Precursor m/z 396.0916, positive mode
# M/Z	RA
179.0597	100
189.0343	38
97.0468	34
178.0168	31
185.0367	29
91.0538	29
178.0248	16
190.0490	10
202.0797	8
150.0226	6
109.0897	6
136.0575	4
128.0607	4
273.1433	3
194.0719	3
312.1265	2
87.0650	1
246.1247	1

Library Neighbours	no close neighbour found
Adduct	[M+H]+
Neutral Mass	395.0839
Formula	C18H18FNO6S
Smiles	COc1ccc(S(=O)(=O)N2CCOCC2c2cccc(F)c2)cc1C(=O)O
Instrument	Bruker timsTOF Pro 2
Collision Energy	60 eV
Ccs	191.5
